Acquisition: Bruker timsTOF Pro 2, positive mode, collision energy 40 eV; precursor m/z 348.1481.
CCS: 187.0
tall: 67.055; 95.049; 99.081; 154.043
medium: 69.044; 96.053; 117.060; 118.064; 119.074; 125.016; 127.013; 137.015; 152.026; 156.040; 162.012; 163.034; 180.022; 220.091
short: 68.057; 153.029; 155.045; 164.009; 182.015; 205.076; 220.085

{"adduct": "[M+H]+", "neutral_mass": "347.1401", "precursor_ion": "C18H23ClN3O2+", "fragments": "154.043 C8H9ClN+, 99.081 C6H11O+, 95.049 C6H7O+", "formula": "C18H22ClN3O2", "smiles": "COC1(C(=O)NCC(c2ccc(Cl)cc2)n2ccnc2)CCCC1"}
